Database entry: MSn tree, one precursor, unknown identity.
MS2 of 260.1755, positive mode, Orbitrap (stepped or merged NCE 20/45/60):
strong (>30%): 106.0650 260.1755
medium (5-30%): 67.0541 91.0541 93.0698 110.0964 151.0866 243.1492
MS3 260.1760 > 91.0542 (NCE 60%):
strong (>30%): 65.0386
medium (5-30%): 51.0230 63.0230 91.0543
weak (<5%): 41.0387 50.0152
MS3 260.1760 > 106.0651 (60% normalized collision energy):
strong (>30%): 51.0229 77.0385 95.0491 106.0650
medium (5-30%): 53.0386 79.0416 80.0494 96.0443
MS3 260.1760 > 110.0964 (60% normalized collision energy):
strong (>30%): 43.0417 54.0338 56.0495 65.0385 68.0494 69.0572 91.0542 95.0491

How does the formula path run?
C15H22N3O+ -(C8H15N3O)-> C7H7+
C15H22N3O+ -(C8H14N2O)-> C7H8N+
C15H22N3O+ -(C8H10N2O)-> C7H12N+
{"adduct": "[M+H]+", "formula": "C15H21N3O", "smiles": "O=C(CCc1ccncc1)NC1CC2CCC(C1)N2"}
